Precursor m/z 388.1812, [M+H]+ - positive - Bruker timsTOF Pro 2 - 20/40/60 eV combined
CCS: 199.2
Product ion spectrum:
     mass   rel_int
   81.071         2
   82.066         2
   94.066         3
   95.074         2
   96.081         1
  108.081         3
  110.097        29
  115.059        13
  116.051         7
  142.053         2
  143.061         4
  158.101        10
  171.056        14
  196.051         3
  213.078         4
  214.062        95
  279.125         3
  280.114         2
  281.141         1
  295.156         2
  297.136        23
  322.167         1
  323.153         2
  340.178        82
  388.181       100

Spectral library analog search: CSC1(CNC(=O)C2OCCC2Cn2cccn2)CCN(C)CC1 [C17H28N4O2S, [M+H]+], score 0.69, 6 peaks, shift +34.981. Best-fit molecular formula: C19H25N5O2S. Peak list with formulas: 340.178 C18H22N5O2+; 297.136 C16H17N4O2+; 214.062 C11H8N3O2+; 171.056 C10H7N2O+; 110.097 C7H12N+. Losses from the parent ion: CH4S (methanethiol) to 340.178. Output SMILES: CSC1(CNC(=O)c2cc(C(N)=O)n(-c3ccccc3)n2)CCN(C)CC1.
